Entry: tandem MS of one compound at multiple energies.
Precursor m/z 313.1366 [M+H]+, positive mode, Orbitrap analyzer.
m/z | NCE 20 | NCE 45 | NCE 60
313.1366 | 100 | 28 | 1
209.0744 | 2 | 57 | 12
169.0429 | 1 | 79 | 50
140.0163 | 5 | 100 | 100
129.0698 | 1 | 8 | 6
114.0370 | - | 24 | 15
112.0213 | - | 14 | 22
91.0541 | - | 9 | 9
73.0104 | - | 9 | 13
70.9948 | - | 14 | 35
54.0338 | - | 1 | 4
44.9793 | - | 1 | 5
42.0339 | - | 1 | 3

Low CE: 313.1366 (C18H21N2OS+) most intense. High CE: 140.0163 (C6H6NOS+) most intense.
FRAGMENTS: 209.0744 C10H13N2OS+; 169.0429 C7H9N2OS+; 140.0163 C6H6NOS+; 114.0370 C5H8NS+; 112.0213 C5H6NS+
FORMULA: C18H20N2OS
SMILES: Cc1nc(C)c(C(=O)N2CC3(CC(c4ccccc4)C3)C2)s1
